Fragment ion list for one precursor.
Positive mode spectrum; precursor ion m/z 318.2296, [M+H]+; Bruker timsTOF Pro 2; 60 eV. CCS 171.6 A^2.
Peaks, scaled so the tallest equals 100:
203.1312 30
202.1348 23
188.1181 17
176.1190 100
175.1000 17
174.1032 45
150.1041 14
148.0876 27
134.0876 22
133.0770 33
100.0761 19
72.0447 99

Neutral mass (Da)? 317.2216
What's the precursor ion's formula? C17H28N5O+
Which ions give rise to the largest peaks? 203.1312 C11H15N4+, 176.1190 C10H14N3+, 174.1032 C10H12N3+, 133.0770 C8H9N2+, 72.0447 C3H6NO+
Assign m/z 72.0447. C3H6NO+
Neutral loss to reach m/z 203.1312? C6H13NO
Composition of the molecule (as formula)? C17H27N5O
Calculate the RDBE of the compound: 7
Groups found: aniline nitrogen; urea; piperazine; pyrimidine
Deduced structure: CCN(CC)C(=O)N1CCN(c2ncc3c(n2)CCCC3)CC1
